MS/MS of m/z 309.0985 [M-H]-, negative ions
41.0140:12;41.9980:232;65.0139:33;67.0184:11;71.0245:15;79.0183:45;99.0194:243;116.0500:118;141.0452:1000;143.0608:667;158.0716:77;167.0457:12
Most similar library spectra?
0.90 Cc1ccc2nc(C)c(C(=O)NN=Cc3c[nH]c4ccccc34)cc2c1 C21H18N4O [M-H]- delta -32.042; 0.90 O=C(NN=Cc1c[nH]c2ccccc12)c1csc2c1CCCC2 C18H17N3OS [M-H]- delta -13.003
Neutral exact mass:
310.1066
Candidate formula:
C16H14N4O3
Inferred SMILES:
O=C(CNC(=O)c1ccco1)NN=Cc1c[nH]c2ccccc12
MS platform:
Orbitrap ID-X
CE:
NCE 60%
